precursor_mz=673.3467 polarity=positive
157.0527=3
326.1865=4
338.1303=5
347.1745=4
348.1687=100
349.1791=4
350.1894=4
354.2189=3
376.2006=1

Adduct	[2M+Na]+
Formula	C19H23N3O2
Instrument	Bruker timsTOF Pro 2
Collision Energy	stepped 20/40/60 eV
Ccs	258.3
